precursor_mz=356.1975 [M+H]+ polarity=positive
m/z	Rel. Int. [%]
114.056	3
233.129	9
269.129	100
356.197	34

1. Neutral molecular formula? C20H25N3O3
2. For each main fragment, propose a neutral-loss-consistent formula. 269.129 C16H17N2O2+, 233.129 C13H17N2O2+
3. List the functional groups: amide; aniline nitrogen; benzene ring; morpholine
4. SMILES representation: Cc1c(NCc2noc3c2CCCC3)cccc1C(=O)N1CCOCC1
5. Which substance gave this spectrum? 2-methyl-3-(morpholine-4-carbonyl)-N-[(4,5,6,7-tetrahydro-1,2-benzoxazol-3-yl)methyl]aniline
6. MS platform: Bruker timsTOF Pro 2
7. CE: 20 eV
8. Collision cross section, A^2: 185.3
